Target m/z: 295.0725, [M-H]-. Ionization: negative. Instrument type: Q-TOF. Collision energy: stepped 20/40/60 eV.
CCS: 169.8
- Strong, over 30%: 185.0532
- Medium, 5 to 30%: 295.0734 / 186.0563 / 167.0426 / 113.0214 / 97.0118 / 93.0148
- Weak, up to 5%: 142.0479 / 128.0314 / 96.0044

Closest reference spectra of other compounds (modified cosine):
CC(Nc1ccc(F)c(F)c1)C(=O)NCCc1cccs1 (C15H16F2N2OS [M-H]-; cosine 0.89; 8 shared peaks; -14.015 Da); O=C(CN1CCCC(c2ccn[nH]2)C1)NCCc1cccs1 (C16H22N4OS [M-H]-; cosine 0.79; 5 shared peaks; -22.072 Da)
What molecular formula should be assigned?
C14H14F2N2OS
Report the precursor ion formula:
C14H13F2N2OS-
Determine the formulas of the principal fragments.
185.0532 C8H7F2N2O-; 167.0426 C8H5F2N2-; 113.0214 C6H3F2-
Compound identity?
2-[(3,5-difluorophenyl)amino]-N-[2-(thiophen-2-yl)ethyl]acetamide
What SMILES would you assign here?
O=C(CNc1cc(F)cc(F)c1)NCCc1cccs1
